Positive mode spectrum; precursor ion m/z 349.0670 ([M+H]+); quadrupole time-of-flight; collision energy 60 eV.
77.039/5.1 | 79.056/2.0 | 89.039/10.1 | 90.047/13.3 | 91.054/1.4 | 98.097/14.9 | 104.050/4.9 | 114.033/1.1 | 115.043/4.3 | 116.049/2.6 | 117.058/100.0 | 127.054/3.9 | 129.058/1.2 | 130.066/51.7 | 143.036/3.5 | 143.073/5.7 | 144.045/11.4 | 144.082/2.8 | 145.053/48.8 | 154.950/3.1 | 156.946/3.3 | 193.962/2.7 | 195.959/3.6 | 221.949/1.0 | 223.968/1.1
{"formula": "C15H17BrN4O", "fragments": "154.950 C6H4Br+; 145.053 C7H5N4+; 98.097 C6H12N+; 77.039 C6H5+", "smiles": "O=C(c1cn(-c2ccccc2Br)nn1)N1CCCCCC1"}
